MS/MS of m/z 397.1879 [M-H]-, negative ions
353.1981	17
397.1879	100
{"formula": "C21H26N4O4", "fragments": "353.1981 C20H25N4O2-", "rdbe": "11", "smiles": "Cn1cc(C2C(CNC(=O)c3cccc(C(=O)O)c3)CC(=O)N2C(C)(C)C)cn1", "instrument": "Orbitrap ID-X", "collision_energy": "20% (normalized)"}
